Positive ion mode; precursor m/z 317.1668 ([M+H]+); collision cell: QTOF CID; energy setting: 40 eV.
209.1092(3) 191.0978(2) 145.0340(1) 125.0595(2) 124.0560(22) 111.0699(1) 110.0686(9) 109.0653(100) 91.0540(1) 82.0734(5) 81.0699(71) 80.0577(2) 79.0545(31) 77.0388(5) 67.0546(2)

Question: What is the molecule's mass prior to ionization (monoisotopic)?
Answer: 316.1587
Question: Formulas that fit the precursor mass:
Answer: C13H24F4N2S (-0.3 ppm), C18H21FN2O2 (+2.6 ppm), C15H25FN2O2S (-8.1 ppm), C9H25ClN6O4 (-9.7 ppm); 34 CHNOPSFCl formulas within 10 ppm
Question: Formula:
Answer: C18H21FN2O2
Question: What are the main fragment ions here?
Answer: 109.0653 C7H9O+, 81.0699 C6H9+, 79.0545 C6H7+
Question: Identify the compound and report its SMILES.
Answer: CN(C(=O)C1C2CCCC21)C1CCN(c2ccccc2F)C1=O
